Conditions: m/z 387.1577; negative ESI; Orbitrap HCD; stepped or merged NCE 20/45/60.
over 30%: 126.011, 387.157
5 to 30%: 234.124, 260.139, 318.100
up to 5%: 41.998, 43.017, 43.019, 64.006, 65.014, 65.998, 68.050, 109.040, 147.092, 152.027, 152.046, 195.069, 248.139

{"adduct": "[M-H]-", "formula": "C20H25ClN4O2", "smiles": "Clc1cccc(N2CCN(c3cc(=O)n(C4CCCCC4)c(=O)[nH]3)CC2)c1"}
